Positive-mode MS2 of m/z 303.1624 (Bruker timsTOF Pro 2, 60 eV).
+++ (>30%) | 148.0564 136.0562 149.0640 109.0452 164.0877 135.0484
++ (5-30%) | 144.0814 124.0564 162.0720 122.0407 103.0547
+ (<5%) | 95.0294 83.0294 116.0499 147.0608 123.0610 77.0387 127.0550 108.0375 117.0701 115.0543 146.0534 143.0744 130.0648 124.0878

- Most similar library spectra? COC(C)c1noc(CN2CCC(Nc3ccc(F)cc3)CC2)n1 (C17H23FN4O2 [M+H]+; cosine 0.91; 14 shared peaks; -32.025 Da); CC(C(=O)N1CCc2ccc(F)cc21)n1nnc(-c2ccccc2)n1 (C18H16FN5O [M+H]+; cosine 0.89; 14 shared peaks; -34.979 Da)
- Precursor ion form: [M+H]+
- Possible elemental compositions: C16H19FN4O (+2.8 ppm), C16H22N4S (-4.6 ppm), C11H25F2N2O3P (-6.5 ppm), C9H16F2N10 (+7.9 ppm), C13H25F3O2S (+7.9 ppm); 22 CHNOPSFCl formulas within 10 ppm
- Molecular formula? C16H19FN4O
- Give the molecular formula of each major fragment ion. 164.0877 C10H11FN+, 149.0640 C9H8FN+, 148.0564 C9H7FN+, 136.0562 C8H7FN+, 109.0452 C7H6F+
- how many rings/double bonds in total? 9
- Identify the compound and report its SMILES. Cc1cc(NC(=O)CN2CCCc3cc(F)ccc32)n(C)n1
